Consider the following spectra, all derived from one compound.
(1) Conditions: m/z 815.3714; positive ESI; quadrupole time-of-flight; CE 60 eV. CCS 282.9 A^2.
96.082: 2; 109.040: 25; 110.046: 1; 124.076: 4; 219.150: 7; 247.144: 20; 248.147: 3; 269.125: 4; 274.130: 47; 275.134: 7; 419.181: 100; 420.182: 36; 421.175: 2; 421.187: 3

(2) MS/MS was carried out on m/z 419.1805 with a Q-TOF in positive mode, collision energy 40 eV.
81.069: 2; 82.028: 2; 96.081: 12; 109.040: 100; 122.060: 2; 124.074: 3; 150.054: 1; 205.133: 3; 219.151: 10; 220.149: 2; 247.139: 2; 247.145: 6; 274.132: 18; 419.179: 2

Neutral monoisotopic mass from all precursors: 396.1911 from 815.3714 as [2M+Na]+; 396.1913 from 419.1805 as [M+Na]+.
What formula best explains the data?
C20H24N6O3
Key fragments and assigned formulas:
from the [2M+Na]+ precursor, 419.181 C20H24N6NaO3+; 274.130 C13H16N5O2+; 247.144 C14H19N2O2+; 124.076 C7H10NO+; 109.040 C5H5N2O+
Q: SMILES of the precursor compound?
Cn1cc(-c2nc(C3CCCCCN3C(=O)c3noc4c3CCCC4)no2)cn1
Which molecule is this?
3-{2-[5-(1-methyl-1H-pyrazol-4-yl)-1,2,4-oxadiazol-3-yl]azepane-1-carbonyl}-4,5,6,7-tetrahydro-1,2-benzoxazole
